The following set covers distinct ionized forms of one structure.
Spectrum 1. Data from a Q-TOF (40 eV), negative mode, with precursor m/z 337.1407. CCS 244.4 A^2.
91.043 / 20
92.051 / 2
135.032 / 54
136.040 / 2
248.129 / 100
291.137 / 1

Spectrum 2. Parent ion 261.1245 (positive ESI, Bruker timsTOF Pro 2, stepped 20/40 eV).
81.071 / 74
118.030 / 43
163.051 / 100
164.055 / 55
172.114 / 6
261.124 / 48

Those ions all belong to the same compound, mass 292.1425 from 337.1407 as [M+HCOO]-, 292.1434 from 261.1245 as [M+H-CH3OH]+.
1. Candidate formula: C15H20N2O4
2. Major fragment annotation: from the [M+H-CH3OH]+ precursor, 172.114 C12H14N+, 163.051 C8H7N2O2+, 118.030 C7H4NO+, 81.071 C6H9+
3. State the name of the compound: 2-methoxycyclohexyl 3-(carbamoylamino)benzoate
4. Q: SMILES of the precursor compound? O=C(OC1CCCCC1OC)c1cccc(NC(N)=O)c1
